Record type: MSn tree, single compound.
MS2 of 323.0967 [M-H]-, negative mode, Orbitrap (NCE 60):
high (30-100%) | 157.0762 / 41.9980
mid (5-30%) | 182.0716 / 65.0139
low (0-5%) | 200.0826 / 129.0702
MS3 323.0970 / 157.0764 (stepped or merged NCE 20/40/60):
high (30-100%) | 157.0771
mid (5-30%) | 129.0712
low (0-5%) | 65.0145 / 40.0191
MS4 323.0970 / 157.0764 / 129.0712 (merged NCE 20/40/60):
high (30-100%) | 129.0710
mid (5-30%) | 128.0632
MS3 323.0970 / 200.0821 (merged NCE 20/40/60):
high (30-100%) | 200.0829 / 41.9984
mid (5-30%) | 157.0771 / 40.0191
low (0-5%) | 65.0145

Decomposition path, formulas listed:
C17H15N4OS-, minus C7H6N2OS gives C10H9N2-, minus N2 gives C10H9-
C17H15N4OS-, minus C6H5NS gives C11H10N3O-
1. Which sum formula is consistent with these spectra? C17H16N4OS
2. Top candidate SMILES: n1[nH]c(C(=O)NN=Cc2sccc2C)cc1-c1ccc(C)cc1
